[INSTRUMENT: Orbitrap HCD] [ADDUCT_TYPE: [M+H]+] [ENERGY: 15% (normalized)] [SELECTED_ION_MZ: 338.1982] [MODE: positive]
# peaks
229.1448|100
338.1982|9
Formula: C19H23N5O
Precursor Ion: C19H24N5O+
Smiles: Cc1cccc(OCC2CCCN(c3nc4cccnc4n3C)C2)n1
